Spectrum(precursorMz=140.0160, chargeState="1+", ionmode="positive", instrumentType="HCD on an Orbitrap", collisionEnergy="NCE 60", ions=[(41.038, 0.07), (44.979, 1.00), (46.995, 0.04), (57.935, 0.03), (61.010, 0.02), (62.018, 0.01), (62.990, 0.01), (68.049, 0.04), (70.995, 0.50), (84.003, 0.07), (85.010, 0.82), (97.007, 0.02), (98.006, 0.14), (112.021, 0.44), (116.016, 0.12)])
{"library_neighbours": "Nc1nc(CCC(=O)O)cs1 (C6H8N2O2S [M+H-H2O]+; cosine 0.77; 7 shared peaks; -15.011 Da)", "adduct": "[M+H-H2O]+", "formula": "C6H7NO2S", "rdbe": "4", "smiles": "O=C(O)CCc1cscn1"}
